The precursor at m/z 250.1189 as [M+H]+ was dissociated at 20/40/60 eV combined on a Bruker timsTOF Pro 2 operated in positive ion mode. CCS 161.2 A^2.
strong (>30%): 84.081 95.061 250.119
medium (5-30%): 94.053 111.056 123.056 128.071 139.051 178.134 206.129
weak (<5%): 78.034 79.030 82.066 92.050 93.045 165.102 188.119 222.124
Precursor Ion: C12H16N3O3+
Fragments: 123.056 C6H7N2O+; 95.061 C5H7N2+; 84.081 C5H10N+
Diagnostic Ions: 84.081 = tetrahydropyridinium (piperidine type)
Formula: C12H15N3O3
Groups: carboxylic acid, amide, piperidine, pyrimidine
Smiles: C1CCCC(C(=O)O)N1C(=O)c1ccnc(C)n1
